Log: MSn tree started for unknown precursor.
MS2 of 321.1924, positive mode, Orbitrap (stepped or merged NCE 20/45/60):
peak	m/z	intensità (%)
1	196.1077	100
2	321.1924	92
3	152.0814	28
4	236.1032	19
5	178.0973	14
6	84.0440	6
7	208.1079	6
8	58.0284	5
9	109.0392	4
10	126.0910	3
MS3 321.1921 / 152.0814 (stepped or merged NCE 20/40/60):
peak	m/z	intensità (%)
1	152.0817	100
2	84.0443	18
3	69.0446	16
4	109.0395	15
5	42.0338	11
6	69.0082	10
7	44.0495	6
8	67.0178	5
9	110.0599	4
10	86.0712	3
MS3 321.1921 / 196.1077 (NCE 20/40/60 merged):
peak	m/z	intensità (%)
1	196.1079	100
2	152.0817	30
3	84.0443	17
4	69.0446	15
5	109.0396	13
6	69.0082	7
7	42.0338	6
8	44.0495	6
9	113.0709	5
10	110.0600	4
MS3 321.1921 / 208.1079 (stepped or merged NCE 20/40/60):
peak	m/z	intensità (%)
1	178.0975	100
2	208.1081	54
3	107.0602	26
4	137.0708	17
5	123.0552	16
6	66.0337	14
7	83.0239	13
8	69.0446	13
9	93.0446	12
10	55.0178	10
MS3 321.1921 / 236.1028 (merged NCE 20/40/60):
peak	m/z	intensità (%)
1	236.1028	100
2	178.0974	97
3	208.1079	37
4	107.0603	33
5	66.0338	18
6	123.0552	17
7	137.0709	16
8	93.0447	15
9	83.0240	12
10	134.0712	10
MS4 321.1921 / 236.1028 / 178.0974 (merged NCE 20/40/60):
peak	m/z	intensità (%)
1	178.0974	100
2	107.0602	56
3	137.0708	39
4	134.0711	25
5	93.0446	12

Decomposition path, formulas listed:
C16H25N4O3+, minus C9H15NO2 gives C7H10N3O+
C16H25N4O3+, minus C7H11NO gives C9H14N3O2+
C16H25N4O3+, minus C6H11NO gives C10H14N3O2+
C16H25N4O3+, minus C5H11N gives C11H14N3O3+, minus C2H2O2 gives C9H12N3O+
Adduct	[M+H]+
Formula	C16H24N4O3
Smiles	n1(CC(=O)NC2CCCC2)c(N2CCOCC2)nc(C)cc1=O
